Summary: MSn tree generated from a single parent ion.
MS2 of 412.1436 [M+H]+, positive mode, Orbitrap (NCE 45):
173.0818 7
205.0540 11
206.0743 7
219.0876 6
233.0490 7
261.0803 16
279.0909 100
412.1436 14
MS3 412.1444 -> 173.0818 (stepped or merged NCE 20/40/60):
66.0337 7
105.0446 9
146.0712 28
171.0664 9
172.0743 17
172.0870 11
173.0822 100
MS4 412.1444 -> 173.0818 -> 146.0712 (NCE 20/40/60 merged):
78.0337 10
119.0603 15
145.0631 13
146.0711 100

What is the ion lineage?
C20H22N5O3S+ -(C11H13NO3S)-> C9H9N4+ -(CHN)-> C8H8N3+
- Which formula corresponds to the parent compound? C20H21N5O3S
- What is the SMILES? Cc1cn2nc(C(=O)Nc3ccc4c(c3)OCCO4)cc2c(N2CCSCC2)n1
